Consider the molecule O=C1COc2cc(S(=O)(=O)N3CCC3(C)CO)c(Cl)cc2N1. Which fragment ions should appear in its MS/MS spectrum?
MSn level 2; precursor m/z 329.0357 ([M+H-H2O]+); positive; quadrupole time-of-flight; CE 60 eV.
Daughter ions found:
above 30% of base peak | 76.020 91.037 91.042 98.999 99.002 111.000 111.995 139.990 142.007 182.003
5-30% | 84.079 90.032 90.034 126.009 170.000
